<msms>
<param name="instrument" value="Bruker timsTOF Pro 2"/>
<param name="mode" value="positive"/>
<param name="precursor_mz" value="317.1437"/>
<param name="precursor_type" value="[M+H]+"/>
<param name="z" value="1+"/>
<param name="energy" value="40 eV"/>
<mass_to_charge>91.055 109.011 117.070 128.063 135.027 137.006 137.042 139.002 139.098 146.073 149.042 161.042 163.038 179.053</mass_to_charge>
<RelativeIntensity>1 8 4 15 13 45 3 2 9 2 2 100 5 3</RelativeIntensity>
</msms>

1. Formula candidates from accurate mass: C13H21FN4O2S (-1.6 ppm), C16H20N4OS (+2.0 ppm), C12H20N4O6 (-5.9 ppm); 43 CHNOPSFCl formulas within 10 ppm
2. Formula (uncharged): C16H20N4OS
3. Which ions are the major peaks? 161.042 C10H9S+; 137.006 C7H5OS+; 135.027 C8H7S+
4. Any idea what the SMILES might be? CC(C)Sc1ccccc1C(=O)Nc1nnc2n1CCCC2
